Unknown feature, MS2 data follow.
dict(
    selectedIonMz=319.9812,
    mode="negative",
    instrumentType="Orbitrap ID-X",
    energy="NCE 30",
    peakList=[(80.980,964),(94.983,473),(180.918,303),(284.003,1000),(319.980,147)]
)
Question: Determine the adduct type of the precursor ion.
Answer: [M-H]-
Question: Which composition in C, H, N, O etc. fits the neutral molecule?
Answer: C11H12ClNO4S2
Question: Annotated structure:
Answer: c1(S(=O)(=O)NCC(OC)c2ccco2)ccc(Cl)s1
